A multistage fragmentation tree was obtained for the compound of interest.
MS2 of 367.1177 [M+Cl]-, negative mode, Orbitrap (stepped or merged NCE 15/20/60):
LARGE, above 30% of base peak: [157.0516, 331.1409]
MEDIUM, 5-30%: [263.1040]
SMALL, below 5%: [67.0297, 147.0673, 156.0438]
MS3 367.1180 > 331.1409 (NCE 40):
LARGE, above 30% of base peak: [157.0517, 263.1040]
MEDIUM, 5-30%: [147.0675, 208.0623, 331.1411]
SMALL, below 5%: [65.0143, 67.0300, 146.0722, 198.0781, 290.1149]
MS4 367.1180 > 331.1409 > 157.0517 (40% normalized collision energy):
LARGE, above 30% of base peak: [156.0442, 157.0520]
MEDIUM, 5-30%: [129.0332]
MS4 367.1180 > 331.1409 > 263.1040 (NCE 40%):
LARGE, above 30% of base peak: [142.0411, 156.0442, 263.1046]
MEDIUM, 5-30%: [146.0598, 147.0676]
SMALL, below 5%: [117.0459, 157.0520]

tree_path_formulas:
C17H16ClN8- -(ClH)-> C17H15N8- -(C9H10N4)-> C8H5N4-
{"formula": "C17H16N8", "class": "Organoheterocyclic compounds / Benzimidazoles", "smiles": "c1cc(Nc2cc(C3CC3)[nH]n2)nc(Nc2ccc3nc[nH]c3c2)n1", "name": "2-N-(1H-benzimidazol-5-yl)-4-N-(3-cyclopropyl-1H-pyrazol-5-yl)pyrimidine-2,4-diamine"}
